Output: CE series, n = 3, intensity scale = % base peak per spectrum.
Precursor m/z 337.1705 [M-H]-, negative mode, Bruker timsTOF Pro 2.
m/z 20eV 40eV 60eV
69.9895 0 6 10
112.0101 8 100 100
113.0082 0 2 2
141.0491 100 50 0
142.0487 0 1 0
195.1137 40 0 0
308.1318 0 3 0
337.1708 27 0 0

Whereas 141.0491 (C6H9N2S-) is the most intense fragment under gentle conditions, 112.0101 (C4H4N2S-) prevails under harsh ones.
Question: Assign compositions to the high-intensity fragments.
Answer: 195.1137 C10H15N2O2-, 141.0491 C6H9N2S-, 112.0101 C4H4N2S-
Question: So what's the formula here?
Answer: C16H26N4O2S
Question: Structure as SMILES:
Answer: CCNc1nc(C)c(C(=O)NCCNC(=O)CC2CCCC2)s1
